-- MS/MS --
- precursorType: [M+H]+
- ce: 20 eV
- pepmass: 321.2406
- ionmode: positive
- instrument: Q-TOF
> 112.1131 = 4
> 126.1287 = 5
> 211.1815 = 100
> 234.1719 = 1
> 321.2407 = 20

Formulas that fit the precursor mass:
C16H28N6O (+2.7 ppm), C15H33ClN4O (-3.0 ppm), C20H32O3 (-5.7 ppm), C13H32N6OS (-7.8 ppm); 13 CHNOPSFCl formulas within 10 ppm
What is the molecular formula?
C16H28N6O
Any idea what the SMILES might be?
CC(c1nnnn1C1CC1)N1CCCCC1CN1CCOCC1
